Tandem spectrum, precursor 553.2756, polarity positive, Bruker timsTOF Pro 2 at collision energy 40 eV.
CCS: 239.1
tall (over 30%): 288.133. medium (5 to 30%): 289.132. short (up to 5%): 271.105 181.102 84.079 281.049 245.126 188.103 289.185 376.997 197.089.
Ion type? [2M+Na]+. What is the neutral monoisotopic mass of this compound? 265.1426. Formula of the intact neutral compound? C13H19N3O3. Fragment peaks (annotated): 288.133 C13H19N3NaO3+; 271.105 C13H16N2NaO3+. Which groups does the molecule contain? amide, methoxy, urea, benzene ring. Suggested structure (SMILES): COc1ccc(C)cc1CN(C)C(=O)CNC(N)=O.
